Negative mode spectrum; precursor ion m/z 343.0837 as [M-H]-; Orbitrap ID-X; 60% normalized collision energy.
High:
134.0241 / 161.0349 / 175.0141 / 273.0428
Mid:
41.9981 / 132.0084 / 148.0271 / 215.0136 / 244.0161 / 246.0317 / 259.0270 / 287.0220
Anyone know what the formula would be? C18H17ClN2O3. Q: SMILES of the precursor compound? c12ccc(NC(=O)c3cccc(Cl)c3)cc1OCC(C)(C)C(=O)N2.
